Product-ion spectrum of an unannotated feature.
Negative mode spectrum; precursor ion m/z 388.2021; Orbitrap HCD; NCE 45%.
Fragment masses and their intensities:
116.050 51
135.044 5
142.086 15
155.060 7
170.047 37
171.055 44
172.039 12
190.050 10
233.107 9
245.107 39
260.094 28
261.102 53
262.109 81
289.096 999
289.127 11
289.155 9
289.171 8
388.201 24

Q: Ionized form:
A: [M-H]-
Q: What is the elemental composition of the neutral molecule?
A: C24H27N3O2
Q: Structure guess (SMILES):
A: Cc1cccc(C(=O)Nc2c(C(=O)N3CCC(C)CC3)[nH]c3ccc(C)cc23)c1
